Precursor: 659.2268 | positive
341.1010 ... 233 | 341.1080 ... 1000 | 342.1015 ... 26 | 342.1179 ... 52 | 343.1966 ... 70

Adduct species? [2M+Na]+
Anyone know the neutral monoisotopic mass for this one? 318.1180
Which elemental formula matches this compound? C17H16F2N2O2
Parent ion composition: C34H32F4N4NaO4+
Instrument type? Bruker timsTOF Pro 2
Energy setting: stepped 20/40 eV
Collision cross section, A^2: 243.9
